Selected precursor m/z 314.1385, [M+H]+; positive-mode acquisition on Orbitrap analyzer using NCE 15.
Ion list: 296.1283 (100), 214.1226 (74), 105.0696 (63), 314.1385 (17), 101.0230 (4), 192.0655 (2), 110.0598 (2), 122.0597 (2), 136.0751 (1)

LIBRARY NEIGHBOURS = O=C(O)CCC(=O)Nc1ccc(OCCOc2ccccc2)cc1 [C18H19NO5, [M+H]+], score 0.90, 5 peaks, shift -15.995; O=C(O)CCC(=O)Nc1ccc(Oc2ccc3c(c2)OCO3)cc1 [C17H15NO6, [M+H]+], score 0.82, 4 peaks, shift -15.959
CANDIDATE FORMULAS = C16H21F2NOS (+0.1 ppm), C18H19NO4 (-0.6 ppm), C8H17F2N7O4 (+0.7 ppm); 21 CHNOPSFCl formulas within 5 ppm
FORMULA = C18H19NO4
FRAGMENTS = 296.1283 C18H18NO3+; 214.1226 C14H16NO+; 105.0696 C8H9+
NEUTRAL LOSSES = H2O (water) to 296.1283
SMILES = O=C(O)CCC(=O)Nc1cccc(OCCc2ccccc2)c1
NAME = 4-oxo-4-[3-(2-phenylethoxy)anilino]butanoic acid
